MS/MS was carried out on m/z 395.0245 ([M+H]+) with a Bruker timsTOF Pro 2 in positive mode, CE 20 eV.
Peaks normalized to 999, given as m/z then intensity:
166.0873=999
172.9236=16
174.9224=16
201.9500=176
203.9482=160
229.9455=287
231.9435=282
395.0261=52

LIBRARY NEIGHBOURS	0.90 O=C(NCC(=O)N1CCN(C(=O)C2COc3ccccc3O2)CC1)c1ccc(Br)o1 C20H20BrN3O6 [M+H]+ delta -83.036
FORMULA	C16H15BrN2O5
SMILES	O=C(CNC(=O)c1ccc(Br)o1)NCC1COc2ccccc2O1
